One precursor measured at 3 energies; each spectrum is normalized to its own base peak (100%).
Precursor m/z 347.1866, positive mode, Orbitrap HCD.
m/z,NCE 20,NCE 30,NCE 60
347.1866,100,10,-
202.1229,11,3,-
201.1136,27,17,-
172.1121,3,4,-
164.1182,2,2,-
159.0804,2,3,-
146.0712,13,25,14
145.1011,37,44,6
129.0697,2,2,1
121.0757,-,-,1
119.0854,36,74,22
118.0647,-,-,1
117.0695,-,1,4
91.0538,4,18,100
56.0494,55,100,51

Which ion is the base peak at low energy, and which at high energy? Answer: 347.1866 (C21H23N4O+) and 91.0538 (C7H7+), respectively.
Q: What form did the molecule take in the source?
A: [M+H]+
Q: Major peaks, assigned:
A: 202.1229 C13H16NO+; 201.1136 C11H13N4+; 146.0712 C8H8N3+; 119.0854 C9H11+; 91.0538 C7H7+; 56.0494 C3H6N+
Q: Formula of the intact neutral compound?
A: C21H22N4O
Q: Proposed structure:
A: CCC(C(=O)N1CC(n2cc(-c3ccccc3)nn2)C1)c1ccccc1
